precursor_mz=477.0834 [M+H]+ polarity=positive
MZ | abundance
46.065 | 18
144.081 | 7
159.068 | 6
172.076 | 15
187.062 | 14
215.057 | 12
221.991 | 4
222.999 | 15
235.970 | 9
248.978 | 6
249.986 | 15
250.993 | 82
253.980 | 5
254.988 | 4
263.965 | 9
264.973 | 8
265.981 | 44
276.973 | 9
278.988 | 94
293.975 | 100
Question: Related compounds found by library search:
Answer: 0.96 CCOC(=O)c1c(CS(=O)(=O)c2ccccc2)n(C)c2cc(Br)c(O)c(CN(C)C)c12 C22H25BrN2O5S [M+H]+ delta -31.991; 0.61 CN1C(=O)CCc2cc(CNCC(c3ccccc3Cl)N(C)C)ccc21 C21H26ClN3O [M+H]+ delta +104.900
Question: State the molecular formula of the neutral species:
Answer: C22H25BrN2O3S
Question: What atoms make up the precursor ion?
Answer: C22H26BrN2O3S+
Question: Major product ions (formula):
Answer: 293.975 C12H9BrNO3+, 265.981 C11H9BrNO2+, 46.065 C2H8N+
Question: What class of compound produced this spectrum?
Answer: Indoles and derivatives / Indolecarboxylic acids and derivatives
Question: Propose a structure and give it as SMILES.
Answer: CCOC(=O)c1c(CSc2ccccc2)n(C)c2cc(Br)c(O)c(CN(C)C)c12
Question: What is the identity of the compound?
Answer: Arbidol
Question: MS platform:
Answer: Orbitrap ID-X
Question: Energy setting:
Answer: NCE 60%
